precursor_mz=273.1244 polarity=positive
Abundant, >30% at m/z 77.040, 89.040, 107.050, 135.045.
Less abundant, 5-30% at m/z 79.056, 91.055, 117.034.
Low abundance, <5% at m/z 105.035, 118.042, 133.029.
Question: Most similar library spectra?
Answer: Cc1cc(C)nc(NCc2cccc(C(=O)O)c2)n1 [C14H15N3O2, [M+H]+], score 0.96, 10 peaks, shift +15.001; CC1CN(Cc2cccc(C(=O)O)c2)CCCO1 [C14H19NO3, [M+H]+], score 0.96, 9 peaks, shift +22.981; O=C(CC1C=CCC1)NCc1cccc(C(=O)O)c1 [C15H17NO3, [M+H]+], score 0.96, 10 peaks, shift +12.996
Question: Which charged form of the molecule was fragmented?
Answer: [M+H]+
Question: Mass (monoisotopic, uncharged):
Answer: 272.1161
Question: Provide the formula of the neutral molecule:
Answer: C15H16N2O3
Question: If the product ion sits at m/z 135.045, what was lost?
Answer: C7H10N2O
Question: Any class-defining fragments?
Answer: 91.055 = benzyl/tropylium, 77.040 = phenyl
Question: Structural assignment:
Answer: CCc1ncn(Cc2cccc(C(=O)O)c2)c(=O)c1C
Question: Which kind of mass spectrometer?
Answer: Bruker timsTOF Pro 2
Question: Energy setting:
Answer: 60 eV
Question: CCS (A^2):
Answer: 167.5
